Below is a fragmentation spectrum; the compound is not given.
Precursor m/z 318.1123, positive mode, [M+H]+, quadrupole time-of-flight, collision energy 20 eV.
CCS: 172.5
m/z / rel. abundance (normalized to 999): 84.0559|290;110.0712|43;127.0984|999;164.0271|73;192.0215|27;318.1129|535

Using [M+H]+, the arithmetic 318.1123 - 1.0073 gives 317.1050 Da for M.
Elemental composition C15H16ClN5O (+2.2 ppm, RDBE 10), picked from 55 formulas within 10 ppm.
Product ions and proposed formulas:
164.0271 C9H7ClN+, loss of C6H10N4O
127.0984 C5H11N4+, loss of C10H6ClNO
110.0712 C5H8N3+, loss of C10H9ClN2O
84.0559 C3H6N3+, loss of C12H11ClN2O
Substructures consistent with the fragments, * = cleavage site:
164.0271 *Cc1c[nH]c2cc(Cl)ccc12
127.0984 *NC(C)c1nncn1C
110.0712 *C(C)c1nncn1C
84.0559 *c1nncn1C
Confirmed: CC(NC(=O)Cc1c[nH]c2cc(Cl)ccc12)c1nncn1C (C15H16ClN5O).
